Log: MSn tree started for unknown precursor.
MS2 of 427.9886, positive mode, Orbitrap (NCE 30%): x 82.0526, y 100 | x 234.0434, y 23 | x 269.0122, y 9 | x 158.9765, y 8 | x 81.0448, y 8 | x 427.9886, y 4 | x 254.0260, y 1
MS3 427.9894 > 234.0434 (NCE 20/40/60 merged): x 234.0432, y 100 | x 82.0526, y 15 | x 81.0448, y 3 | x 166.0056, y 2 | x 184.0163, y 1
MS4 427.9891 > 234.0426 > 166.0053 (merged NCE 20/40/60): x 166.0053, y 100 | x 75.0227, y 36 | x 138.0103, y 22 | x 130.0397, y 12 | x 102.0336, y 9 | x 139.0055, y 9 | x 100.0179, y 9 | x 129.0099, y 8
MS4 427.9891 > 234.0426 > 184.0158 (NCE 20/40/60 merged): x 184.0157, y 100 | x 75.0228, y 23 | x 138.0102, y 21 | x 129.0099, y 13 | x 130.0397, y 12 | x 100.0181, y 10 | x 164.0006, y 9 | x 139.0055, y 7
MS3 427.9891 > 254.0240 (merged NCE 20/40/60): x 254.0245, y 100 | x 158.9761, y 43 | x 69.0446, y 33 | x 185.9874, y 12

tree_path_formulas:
C18H14Cl4N3O+ -(C7H5Cl3)-> C11H9ClN3O+ -(C3H4N2)-> C8H5ClNO+
C18H14Cl4N3O+ -(C7H4Cl2O)-> C11H10Cl2N3+
adduct: [M+H]+
formula: C18H13Cl4N3O
class: Benzenoids > Benzene and substituted derivatives > Halobenzenes
smiles: Clc1ccc(CON=C(Cn2ccnc2)c2ccc(Cl)cc2Cl)c(Cl)c1
name: oxiconazole
